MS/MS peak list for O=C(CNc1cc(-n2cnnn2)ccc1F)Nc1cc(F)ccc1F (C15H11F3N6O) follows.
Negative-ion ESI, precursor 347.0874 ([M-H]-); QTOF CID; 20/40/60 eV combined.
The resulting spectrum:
```
  [347.086, 18] <C15H10F3N6O->
  [319.081, 31]
  [299.075, 12]
  [190.042, 22]
  [162.048, 100]
  [150.047, 21]
  [149.039, 42]
  [144.057, 21]
  [135.036, 12] <C7H4FN2->
  [128.031, 84] <C6H4F2N->
  [122.028, 13]
  [108.025, 17] <C6H3FN->
```
Collision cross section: 193.5
